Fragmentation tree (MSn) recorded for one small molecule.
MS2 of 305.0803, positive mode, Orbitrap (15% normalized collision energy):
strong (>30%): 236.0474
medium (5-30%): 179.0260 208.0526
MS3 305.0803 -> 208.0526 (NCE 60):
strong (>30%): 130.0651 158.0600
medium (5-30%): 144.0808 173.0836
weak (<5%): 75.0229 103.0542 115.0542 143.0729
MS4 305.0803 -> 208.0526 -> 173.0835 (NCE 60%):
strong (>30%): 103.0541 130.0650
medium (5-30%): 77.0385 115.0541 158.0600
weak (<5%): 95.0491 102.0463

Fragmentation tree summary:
C14H14ClN4O2+ -(C3H3N3O)-> C11H11ClNO+ -(Cl)-> C11H11NO+
adduct	[M+H]+
formula	C14H13ClN4O2
smiles	c1cc(-c2ccc(OC)c(Cl)c2)oc1CNn1cnnc1
name	N-[[5-(3-chloro-4-methoxyphenyl)furan-2-yl]methyl]-1,2,4-triazol-4-amine
